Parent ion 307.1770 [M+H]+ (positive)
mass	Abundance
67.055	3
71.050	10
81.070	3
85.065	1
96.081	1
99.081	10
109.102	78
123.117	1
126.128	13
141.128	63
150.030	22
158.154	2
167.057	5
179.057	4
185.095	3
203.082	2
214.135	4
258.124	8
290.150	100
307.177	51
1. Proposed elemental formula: C15H22N4O3
2. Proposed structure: CCC1(CC)C(NC(=O)c2nccnc2C(N)=O)CC1OC
3. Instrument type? Bruker timsTOF Pro 2
4. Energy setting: 20 eV
5. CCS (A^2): 173.9
